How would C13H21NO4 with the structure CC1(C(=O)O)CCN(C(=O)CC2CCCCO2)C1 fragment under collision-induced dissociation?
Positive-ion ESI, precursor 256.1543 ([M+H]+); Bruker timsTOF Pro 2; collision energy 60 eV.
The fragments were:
strong (>30%): 84.081 [C5H10N+]
medium (5-30%): 85.066 [C5H9O+] 82.066 [C5H8N+] 81.070 [C6H9+] 79.055 [C6H7+] 77.040 [C6H5+]
weak (<5%): 112.077 [C6H10NO+] 110.061 [C6H8NO+] 101.060 [C5H9O2+] 85.029 [C4H5O2+] 69.058 [C4H7N+] 68.050 [C4H6N+] 67.055 [C5H7+]
